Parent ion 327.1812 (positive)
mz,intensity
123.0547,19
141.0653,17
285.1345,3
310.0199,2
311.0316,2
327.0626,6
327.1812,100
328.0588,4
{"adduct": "[M+H]+", "candidate_formulas": "C18H22N4O2 (-1.1 ppm), C17H26O6 (+3.0 ppm), C15H31FO2S2 (-3.1 ppm); 17 CHNOPSFCl formulas within 5 ppm", "formula": "C18H22N4O2", "smiles": "CCCN1C(=O)CCc2cc(NC(=O)c3ccn(CC)n3)ccc21", "name": "1-ETHYL-N-(2-OXO-1-PROPYL-1,2,3,4-TETRAHYDROQUINOLIN-6-YL)-1H-PYRAZOLE-3-CARBOXAMIDE", "instrument": "Orbitrap ID-X", "collision_energy": "NCE 20"}
